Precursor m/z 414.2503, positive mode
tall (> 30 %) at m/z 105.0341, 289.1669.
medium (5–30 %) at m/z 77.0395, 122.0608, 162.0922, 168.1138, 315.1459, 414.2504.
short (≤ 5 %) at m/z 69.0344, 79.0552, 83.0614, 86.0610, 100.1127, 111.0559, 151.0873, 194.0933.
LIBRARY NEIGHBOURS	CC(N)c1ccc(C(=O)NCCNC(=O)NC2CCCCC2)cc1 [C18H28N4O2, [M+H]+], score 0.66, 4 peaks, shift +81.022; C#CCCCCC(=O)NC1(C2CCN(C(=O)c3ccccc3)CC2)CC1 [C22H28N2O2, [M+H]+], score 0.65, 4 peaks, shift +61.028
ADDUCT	[M+H]+
NEUTRAL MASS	413.2427
CANDIDATE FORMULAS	C22H31N5O3 (+0.8 ppm), C19H41Cl2N3S (+7.7 ppm), C17H37ClFN5OS (+9.4 ppm); 55 CHNOPSFCl formulas within 10 ppm
FORMULA	C22H31N5O3
PRECURSOR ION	C22H32N5O3+
GROUPS	amide; urea; benzene ring
SMILES	CC(C)(NC(=O)c1ccccc1)c1noc(CCCNC(=O)NC2CCCCC2)n1
INSTRUMENT	Bruker timsTOF Pro 2
COLLISION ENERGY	stepped 20/40/60 eV
CCS	205.2
